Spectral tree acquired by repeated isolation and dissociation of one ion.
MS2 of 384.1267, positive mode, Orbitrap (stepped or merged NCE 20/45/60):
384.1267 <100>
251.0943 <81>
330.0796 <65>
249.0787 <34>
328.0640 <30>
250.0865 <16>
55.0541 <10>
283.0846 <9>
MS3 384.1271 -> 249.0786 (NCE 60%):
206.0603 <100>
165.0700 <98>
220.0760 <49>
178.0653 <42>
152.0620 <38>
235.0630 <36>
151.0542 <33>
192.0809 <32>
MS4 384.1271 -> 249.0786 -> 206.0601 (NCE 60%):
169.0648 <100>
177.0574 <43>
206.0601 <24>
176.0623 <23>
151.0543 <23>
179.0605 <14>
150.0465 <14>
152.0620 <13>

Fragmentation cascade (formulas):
C21H22NO4S+ -(C5H11O2S)-> C16H11NO2+ -(C2H3O)-> C14H8NO+
1. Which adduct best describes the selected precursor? [M+H]+
2. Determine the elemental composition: C21H21NO4S
3. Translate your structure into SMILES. Cn1cc(-c2cc(S(C)(=O)=O)ccc2OCC2CC2)c2ccccc2c1=O
4. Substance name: Trotabresib
